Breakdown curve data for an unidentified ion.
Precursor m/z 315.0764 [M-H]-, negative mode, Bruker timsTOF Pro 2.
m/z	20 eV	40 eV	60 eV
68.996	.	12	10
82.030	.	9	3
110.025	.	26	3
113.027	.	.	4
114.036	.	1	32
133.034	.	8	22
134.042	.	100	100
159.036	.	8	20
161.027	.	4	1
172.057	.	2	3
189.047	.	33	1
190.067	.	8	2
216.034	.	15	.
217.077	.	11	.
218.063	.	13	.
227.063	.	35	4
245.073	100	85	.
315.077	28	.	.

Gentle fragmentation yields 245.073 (C13H10FN2O2-) as the main ion, while stronger fragmentation makes 134.042 (C8H5FN-) the main ion.
1. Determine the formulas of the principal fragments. 245.073 C13H10FN2O2-, 227.063 C13H8FN2O-, 218.063 C12H9FNO2-, 217.077 C12H10FN2O-, 216.034 C11H5FN2O2-, 189.047 C10H6FN2O-, 159.036 C9H4FN2-, 134.042 C8H5FN-
2. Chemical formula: C14H12F4N2O2
3. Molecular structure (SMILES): O=C(c1cc2c(F)cccc2[nH]1)N1CCC(O)(C(F)(F)F)C1
